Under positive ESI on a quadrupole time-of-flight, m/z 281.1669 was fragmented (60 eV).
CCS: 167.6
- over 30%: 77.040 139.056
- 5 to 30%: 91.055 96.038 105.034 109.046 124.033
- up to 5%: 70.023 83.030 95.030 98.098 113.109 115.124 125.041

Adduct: [M+H]+
Neutral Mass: 280.1587
Formula: C15H21FN2O2
Rdbe: 6
Groups: amide; methoxy; secondary amine; benzene ring; piperazine; aryl fluoride
Smiles: COc1ccc(CC(=O)N2CC(C)NC(C)C2)cc1F
Name: 1-(3,5-dimethylpiperazin-1-yl)-2-(3-fluoro-4-methoxyphenyl)ethan-1-one
